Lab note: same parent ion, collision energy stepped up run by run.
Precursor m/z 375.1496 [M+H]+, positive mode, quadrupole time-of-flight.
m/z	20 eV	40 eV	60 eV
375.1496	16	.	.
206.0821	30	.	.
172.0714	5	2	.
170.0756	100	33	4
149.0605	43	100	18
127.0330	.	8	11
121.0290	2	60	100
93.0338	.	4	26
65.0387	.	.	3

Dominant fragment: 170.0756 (C7H12N3S+) at low energy, 121.0290 (C7H5O2+) at high energy.
1. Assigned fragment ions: 206.0821 C11H12NO3+, 170.0756 C7H12N3S+, 149.0605 C9H9O2+, 127.0330 C5H7N2S+, 121.0290 C7H5O2+, 93.0338 C6H5O+
2. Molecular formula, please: C18H22N4O3S
3. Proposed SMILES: C(=O)(NCC(=O)N1CCN(c2nccs2)CC1)c1ccc(OCC)cc1
